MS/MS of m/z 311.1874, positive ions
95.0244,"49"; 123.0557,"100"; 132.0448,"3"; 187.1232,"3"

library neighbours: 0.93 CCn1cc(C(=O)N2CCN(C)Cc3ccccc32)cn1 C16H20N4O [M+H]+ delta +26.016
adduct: [M+H]+
formula: C18H22N4O
precursor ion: C18H23N4O+
smiles: O=C(c1cnn(CC)c1)N1CC2CCCN2Cc2ccccc21
instrument: Bruker timsTOF Pro 2
collision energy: 40 eV
ccs: 173.1
